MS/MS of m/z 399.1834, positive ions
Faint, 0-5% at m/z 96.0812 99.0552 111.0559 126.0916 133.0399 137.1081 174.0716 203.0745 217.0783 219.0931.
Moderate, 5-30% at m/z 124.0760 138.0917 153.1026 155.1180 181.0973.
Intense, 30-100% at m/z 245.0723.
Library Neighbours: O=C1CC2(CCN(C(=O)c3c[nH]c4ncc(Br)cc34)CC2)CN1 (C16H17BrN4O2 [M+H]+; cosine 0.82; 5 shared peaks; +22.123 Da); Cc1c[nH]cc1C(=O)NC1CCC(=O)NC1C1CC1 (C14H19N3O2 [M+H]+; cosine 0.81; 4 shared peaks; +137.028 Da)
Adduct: [M+H]+
Neutral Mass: 398.1754
Candidate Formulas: C21H23FN4O3 (+1.8 ppm), C11H21F3N10O3 (+2.8 ppm), C17H22N10S (+2.9 ppm), C18H27ClF4N2O (+3.3 ppm); 102 CHNOPSFCl formulas within 10 ppm
Formula: C21H23FN4O3
Fragments: 245.0723 C13H10FN2O2+, 155.1180 C8H15N2O+, 153.1026 C8H13N2O+
Smiles: CN1CC2C(CCCN2C(=O)NCc2ccnc(Oc3ccc(F)cc3)c2)C1=O
Instrument: Bruker timsTOF Pro 2
Collision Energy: 40 eV
Ccs: 195.6
